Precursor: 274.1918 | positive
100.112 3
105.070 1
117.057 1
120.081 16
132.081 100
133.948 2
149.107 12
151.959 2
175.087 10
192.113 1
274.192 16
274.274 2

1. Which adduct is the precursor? [M+H]+
2. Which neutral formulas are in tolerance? C16H23N3O (+1.5 ppm), C13H24FN3O2 (-2.7 ppm), C14H28NO2P (-4.5 ppm)
3. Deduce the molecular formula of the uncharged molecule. C16H23N3O
4. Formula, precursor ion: C16H24N3O+
5. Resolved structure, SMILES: O=C(NCc1ccc2c(c1)CNC2)NC1CCCCC1
6. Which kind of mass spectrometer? Orbitrap ID-X
7. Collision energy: 30% (normalized)
